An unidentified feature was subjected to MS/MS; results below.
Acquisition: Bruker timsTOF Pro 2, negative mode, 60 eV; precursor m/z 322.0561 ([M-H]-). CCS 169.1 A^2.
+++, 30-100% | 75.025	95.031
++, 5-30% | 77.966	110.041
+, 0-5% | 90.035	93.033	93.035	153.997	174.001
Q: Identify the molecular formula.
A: C15H14FNO4S
Q: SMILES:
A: O=C(O)C(Cc1ccccc1)NS(=O)(=O)c1ccccc1F
